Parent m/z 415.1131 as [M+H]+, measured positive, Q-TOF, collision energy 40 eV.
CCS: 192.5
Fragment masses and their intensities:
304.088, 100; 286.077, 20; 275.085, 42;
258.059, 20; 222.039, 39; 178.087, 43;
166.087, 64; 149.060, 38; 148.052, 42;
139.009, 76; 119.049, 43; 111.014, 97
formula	C21H19FN2O4S
smiles	O=C(Cc1csc(COc2ccc(F)cc2)n1)NCC1COc2ccccc2O1
name	N-[(2,3-dihydro-1,4-benzodioxin-2-yl)methyl]-2-{2-[(4-fluorophenoxy)methyl]-1,3-thiazol-4-yl}acetamide
